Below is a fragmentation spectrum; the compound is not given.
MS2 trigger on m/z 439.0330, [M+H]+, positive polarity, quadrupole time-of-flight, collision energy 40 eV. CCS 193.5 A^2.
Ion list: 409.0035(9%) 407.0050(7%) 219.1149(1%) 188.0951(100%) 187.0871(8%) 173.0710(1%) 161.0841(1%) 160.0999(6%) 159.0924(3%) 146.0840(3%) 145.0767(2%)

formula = C18H19BrN2O4S
smiles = C1Cc2cc(NS(=O)(=O)c3ccccc3Br)ccc2N(CCOC)C1=O
